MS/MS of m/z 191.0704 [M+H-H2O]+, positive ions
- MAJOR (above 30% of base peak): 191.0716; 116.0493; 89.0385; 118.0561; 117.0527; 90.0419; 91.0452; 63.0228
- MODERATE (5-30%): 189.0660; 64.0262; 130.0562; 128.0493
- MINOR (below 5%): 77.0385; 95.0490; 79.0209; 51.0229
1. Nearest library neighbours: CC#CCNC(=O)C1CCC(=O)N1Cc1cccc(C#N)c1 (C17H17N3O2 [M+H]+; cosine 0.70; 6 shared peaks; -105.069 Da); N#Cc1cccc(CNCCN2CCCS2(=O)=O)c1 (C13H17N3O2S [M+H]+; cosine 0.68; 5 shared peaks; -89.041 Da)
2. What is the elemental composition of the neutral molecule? C11H12O4
3. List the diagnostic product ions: 77.0385 = phenyl
4. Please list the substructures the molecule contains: carboxylic acid, methoxy, benzene ring
5. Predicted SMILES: COc1cccc2c1CC(C(=O)O)CO2
6. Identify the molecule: 5-methoxychroman-3-carboxylic Acid
7. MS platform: Orbitrap ID-X, MSn scans merged into one pseudo-MS2
8. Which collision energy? merged NCE 20/40/60
